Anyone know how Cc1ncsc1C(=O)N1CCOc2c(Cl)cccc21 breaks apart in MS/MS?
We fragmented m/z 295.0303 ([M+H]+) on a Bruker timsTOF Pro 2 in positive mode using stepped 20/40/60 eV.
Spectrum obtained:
strong (>30%): 295.0311
medium (5-30%): 70.9958 98.0065 99.0096 126.0014 140.0268 154.0059 168.0216
Ion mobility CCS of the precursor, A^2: 165.6
